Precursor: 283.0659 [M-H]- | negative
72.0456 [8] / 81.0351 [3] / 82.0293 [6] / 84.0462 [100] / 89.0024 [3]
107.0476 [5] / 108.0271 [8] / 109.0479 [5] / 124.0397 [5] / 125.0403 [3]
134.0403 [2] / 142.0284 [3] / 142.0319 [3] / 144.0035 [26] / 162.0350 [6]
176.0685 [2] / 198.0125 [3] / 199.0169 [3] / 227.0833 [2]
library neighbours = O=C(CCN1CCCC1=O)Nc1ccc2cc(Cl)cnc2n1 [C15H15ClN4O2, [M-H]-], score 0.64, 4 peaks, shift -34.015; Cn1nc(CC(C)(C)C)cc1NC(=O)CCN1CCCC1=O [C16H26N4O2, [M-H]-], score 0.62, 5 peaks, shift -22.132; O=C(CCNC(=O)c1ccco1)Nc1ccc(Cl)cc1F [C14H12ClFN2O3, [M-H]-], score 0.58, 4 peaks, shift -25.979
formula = C13H14ClFN2O2
fragments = 144.0035 C6H4ClFN-, 108.0271 C6H3FN-, 84.0462 C4H6NO-, 82.0293 C4H4NO-, 72.0456 C3H6NO-
groups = amide, lactam, benzene ring, aryl fluoride, aryl chloride
smiles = CN1CC(C(=O)Nc2ccc(F)c(Cl)c2)CCC1=O
instrument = Bruker timsTOF Pro 2
collision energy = 60 eV
ccs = 165.3
